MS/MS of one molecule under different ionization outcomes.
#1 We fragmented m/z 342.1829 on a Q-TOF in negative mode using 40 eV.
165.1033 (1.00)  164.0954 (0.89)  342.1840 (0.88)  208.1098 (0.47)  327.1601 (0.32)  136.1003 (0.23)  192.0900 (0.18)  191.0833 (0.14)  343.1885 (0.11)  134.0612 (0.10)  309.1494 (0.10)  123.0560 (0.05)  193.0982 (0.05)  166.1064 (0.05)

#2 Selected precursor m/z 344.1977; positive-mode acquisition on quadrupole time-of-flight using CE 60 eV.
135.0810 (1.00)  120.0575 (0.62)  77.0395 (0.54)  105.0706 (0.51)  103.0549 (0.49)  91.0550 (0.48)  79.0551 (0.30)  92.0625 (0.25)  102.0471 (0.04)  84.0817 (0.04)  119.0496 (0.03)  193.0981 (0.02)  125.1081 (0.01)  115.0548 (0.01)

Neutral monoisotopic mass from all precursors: 343.1902 from 342.1829 as [M-H]-; 343.1904 from 344.1977 as [M+H]+.
What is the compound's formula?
C19H25N3O3
Assigned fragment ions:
from the [M-H]- precursor, 327.1601 C18H21N3O3-, 208.1098 C10H14N3O2-, 165.1033 C9H13N2O-, 164.0954 C9H12N2O-, 136.1003 C8H12N2-
Annotated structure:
COc1cc(CNC(=O)c2c(C)nc(C(C)(C)C)[nH]c2=O)ccc1C
Identity:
2-tert-butyl-N-[(3-methoxy-4-methylphenyl)methyl]-4-methyl-6-oxo-1,6-dihydropyrimidine-5-carboxamide
